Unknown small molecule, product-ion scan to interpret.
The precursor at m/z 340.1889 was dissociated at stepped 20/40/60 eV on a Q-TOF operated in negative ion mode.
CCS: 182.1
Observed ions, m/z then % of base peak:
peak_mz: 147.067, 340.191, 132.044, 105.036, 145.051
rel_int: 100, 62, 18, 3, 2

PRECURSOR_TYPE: [M-H]-
Provide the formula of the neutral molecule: C17H23N7O
Best-matching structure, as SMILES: CN1CCOC(CNc2ccnc3c2cnn3C)C1c1cncn1C
